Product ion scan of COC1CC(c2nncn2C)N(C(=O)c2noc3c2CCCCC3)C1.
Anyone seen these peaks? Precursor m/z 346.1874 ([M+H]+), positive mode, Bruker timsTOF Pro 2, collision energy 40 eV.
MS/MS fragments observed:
strong (>30%): 136.076 [C8H10NO+] 164.071 [C9H10NO2+]
medium (5-30%): 84.056 [C3H6N3+] 100.076 [C5H10NO+] 108.081 [C7H10N+] 110.072 [C5H8N3+] 231.114 [C13H15N2O2+] 263.140 [C14H19N2O3+]
Collision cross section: 184.6
